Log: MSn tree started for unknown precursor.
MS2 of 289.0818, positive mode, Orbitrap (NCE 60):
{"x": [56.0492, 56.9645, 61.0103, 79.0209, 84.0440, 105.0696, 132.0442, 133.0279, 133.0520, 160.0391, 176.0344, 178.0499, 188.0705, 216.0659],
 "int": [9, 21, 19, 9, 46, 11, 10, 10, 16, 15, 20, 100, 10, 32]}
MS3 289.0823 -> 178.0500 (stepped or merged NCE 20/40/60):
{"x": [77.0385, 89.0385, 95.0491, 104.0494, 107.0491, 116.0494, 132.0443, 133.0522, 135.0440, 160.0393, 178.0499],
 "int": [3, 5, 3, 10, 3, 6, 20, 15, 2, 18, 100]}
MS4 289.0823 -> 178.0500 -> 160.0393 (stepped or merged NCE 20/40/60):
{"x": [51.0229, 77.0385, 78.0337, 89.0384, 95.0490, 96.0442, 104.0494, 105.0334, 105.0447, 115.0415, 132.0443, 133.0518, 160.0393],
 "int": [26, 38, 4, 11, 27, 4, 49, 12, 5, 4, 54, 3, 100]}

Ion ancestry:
C14H13N2O5+ -(C5H5NO2)-> C9H8NO3+ -(H2O)-> C9H6NO2+
{"adduct": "[M+H]+", "formula": "C14H12N2O5", "smiles": "O=C1CCC(N2Cc3ccc(C(=O)O)cc3C2=O)C(=O)N1"}
